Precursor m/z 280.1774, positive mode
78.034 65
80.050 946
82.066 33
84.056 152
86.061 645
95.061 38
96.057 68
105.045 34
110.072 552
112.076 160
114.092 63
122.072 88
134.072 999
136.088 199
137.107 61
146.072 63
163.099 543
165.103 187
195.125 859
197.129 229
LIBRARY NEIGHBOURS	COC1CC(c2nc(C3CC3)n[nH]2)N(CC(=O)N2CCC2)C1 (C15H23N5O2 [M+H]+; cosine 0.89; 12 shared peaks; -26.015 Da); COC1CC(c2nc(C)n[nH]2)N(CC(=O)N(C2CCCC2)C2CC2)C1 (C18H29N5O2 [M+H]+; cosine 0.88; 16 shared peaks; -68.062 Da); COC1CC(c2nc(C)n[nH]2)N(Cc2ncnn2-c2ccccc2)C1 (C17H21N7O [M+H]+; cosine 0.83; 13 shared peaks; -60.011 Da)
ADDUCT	[M+H]+
CANDIDATE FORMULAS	C10H22FN5O3 (-1.9 ppm), C13H21N5O2 (+2.1 ppm), C8H22ClN9 (+5.2 ppm), C10H25N5O2S (-9.9 ppm); 8 CHNOPSFCl formulas within 10 ppm
FORMULA	C13H21N5O2
FRAGMENTS	197.129 C10H17N2O2+, 195.125 C9H15N4O+, 163.099 C8H11N4+, 136.088 C7H10N3+, 134.072 C7H8N3+, 110.072 C5H8N3+, 86.061 C4H8NO+, 80.050 C5H6N+
SMILES	COC1CC(c2nc(C)n[nH]2)N(CC(=O)NC2CC2)C1
INSTRUMENT	Bruker timsTOF Pro 2
COLLISION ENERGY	40 eV
CCS	167.1
